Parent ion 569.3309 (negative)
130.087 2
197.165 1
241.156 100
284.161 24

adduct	[2M-H]-
neutral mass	285.1689
formula	C13H23N3O4
fragments	284.161 C13H22N3O4-, 241.156 C12H21N2O3-
rdbe	4
smiles	CC(C)CC(NC(=O)C1CCCN(C(N)=O)C1)C(=O)O
instrument	Bruker timsTOF Pro 2
collision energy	40 eV
ccs	237.4
